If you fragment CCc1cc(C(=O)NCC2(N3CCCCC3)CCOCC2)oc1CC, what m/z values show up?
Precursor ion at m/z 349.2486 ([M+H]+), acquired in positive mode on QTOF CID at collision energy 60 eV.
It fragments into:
{"mz_values": [151.076,86.097,95.086,97.065,67.055,79.054,80.062,77.039,136.053,108.058], "intensity_values": [100,15,14,6,4,3,2,2,2,2]}
Ion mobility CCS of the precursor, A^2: 190.9
